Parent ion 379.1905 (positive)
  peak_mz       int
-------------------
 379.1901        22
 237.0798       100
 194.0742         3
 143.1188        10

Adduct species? [M+H]+. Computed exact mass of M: 378.1823. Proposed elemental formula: C19H27ClN4O2. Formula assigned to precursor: C19H28ClN4O2+. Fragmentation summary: 237.0798 C12H14ClN2O+; 194.0742 C11H13ClN+; 143.1188 C7H15N2O+. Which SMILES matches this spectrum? NC(=O)CC1CCN(C(=O)NC2CCCN(c3ccccc3Cl)C2)CC1. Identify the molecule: 4-(carbamoylmethyl)-N-[1-(2-chlorophenyl)piperidin-3-yl]piperidine-1-carboxamide. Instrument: Bruker timsTOF Pro 2. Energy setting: 20 eV. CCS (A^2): 188.1.
